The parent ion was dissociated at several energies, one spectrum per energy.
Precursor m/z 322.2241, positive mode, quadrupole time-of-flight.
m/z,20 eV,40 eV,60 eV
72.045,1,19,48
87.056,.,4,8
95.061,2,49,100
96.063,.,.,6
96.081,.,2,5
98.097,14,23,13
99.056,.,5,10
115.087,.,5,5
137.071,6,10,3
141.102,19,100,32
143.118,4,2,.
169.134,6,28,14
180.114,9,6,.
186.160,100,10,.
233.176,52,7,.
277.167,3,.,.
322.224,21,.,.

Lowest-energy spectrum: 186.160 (C9H20N3O+) on top. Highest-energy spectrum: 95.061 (C5H7N2+) on top.
{"adduct": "[M+H]+", "formula": "C16H27N5O2", "name": "N,N,3,3-tetramethyl-4-[3-(1-methyl-1H-pyrazol-4-yl)propanoyl]piperazine-1-carboxamide", "smiles": "CN(C)C(=O)N1CCN(C(=O)CCc2cnn(C)c2)C(C)(C)C1"}
